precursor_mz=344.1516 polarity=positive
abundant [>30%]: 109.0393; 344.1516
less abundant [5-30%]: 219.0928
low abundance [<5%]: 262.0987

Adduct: [M+H]+
Candidate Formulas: C17H18FN5O2 (-0.4 ppm), C12H19ClFN9 (+2.1 ppm), C14H19F2N5O3 (-3.7 ppm); 26 CHNOPSFCl formulas within 5 ppm
Formula: C17H18FN5O2
Precursor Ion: C17H19FN5O2+
Smiles: c1(N2CCC(NC(=O)c3cnn(C)c3)CC2)nc2c(F)cccc2o1
Instrument: Orbitrap ID-X
Collision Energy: NCE 20%
